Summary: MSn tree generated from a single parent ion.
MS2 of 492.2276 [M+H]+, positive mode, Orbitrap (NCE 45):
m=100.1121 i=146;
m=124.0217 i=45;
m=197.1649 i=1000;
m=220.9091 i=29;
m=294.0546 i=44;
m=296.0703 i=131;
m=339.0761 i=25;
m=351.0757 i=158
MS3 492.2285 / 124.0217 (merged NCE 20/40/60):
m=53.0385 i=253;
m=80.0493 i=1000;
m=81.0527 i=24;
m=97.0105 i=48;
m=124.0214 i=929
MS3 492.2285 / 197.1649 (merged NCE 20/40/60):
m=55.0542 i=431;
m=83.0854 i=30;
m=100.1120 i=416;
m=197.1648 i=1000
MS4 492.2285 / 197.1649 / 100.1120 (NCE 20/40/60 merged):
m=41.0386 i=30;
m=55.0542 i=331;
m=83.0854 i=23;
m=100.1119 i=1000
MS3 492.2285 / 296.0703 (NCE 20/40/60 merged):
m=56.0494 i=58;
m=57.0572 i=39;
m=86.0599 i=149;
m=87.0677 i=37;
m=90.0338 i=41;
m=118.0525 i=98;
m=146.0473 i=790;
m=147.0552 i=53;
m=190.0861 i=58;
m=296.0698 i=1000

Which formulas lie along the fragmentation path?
C23H34N5O5S+, minus C17H28N4O5 gives C6H6NS+
C23H34N5O5S+, minus C12H13N3O4S gives C11H21N2O+, minus C5H7NO gives C6H14N+
{"formula": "C23H33N5O5S", "class": "Benzenesulfonamides", "smiles": "CC(CCNC(=O)c1nnc(-c2ccc(S(=O)(=O)N3CCOCC3)cc2)o1)N1CCCCCC1", "name": "N-[3-(AZEPAN-1-YL)BUTYL]-5-[4-(MORPHOLINE-4-SULFONYL)PHENYL]-1,3,4-OXADIAZOLE-2-CARBOXAMIDE"}
